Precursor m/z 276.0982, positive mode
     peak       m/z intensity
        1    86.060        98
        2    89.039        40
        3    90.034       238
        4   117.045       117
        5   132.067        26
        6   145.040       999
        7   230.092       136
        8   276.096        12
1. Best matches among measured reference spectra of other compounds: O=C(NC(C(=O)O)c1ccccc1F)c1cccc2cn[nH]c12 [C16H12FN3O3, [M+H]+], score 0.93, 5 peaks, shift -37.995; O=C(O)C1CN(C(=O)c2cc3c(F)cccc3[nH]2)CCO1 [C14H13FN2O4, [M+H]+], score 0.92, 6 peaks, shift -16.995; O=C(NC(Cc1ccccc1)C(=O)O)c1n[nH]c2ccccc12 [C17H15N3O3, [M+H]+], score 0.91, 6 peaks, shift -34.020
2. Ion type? [M+H]+
3. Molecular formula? C13H13N3O4
4. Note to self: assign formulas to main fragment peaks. 230.092 C12H12N3O2+; 145.040 C8H5N2O+; 117.045 C7H5N2+
5. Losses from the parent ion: CH2O2 (formic acid (or H2O + CO)) to 230.092
6. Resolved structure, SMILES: O=C(O)C1COCCN1C(=O)c1n[nH]c2ccccc12
7. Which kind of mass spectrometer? Bruker timsTOF Pro 2
8. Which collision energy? stepped 20/40/60 eV
9. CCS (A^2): 158.3
